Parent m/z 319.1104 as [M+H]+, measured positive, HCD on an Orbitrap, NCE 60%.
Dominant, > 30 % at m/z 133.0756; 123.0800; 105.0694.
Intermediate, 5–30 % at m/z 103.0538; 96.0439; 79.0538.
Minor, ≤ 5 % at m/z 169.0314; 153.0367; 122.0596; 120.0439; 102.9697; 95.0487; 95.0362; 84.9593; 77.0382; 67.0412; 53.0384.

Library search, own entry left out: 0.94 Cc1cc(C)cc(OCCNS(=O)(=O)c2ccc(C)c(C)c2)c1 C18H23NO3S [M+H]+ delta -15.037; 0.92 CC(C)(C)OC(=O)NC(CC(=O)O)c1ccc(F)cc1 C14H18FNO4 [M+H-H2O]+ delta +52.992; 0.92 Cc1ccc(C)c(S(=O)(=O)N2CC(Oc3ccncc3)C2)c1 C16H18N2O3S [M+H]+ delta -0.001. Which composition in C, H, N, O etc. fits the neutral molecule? C16H18N2O3S. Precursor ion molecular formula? C16H19N2O3S+. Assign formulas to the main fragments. 169.0314 C8H9O2S+, 133.0756 C8H9N2+, 105.0694 C8H9+, 103.0538 C8H7+, 96.0439 C5H6NO+. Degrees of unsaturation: 9. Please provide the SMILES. C1C(Oc2cccnc2)CN1S(=O)(=O)c1ccc(C)c(C)c1.
